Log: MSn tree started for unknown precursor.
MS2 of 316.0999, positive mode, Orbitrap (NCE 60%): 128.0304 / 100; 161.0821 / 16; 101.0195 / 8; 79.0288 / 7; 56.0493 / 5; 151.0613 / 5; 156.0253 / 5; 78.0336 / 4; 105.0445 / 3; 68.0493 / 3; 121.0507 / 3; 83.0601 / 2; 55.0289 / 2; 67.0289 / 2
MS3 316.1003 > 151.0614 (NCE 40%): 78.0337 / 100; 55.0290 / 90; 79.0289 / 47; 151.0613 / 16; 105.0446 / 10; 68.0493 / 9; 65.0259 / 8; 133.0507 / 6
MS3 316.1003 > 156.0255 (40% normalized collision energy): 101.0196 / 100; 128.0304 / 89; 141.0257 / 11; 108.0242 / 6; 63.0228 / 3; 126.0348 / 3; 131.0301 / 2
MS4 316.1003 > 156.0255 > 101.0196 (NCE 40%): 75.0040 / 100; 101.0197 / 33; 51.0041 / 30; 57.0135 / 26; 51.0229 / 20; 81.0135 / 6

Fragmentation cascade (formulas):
C15H12F2N5O+ -(C8H8N4)-> C7H4F2NO+ -(C2HNO)-> C5H3F2+
1. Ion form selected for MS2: [M+H]+
2. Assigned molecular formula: C15H11F2N5O
3. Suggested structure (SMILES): O=C(Nc1ccc(F)c(F)c1)c1ccc2nnc(C3CC3)n2n1
